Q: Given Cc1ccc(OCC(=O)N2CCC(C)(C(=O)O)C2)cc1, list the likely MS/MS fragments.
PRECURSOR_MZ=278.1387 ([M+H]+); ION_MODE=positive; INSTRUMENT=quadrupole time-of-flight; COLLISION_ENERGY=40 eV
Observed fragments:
m/z (Th)|abundance (%)|Annotation
77.039|11|C6H5+
82.065|24|C5H8N+
84.081|82|C5H10N+
85.052|5|C4H7NO+
91.055|91|C7H7+
93.070|29|C7H9+
101.048|20|C4H7NO2+
112.076|5|C6H10NO+
121.065|59|C8H9O+
125.084|4|C7H11NO+
126.092|100|C7H12NO+
128.071|33|C6H10NO2+
129.079|11|C6H11NO2+
142.087|53|C7H12NO2+
156.066|5|C7H10NO3+
171.090|7|C8H13NO3+
